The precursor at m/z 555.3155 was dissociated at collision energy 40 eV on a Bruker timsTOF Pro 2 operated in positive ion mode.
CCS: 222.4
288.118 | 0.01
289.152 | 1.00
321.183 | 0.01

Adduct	[2M+Na]+
Neutral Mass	266.1630
Formula	C14H22N2O3
Rdbe	5
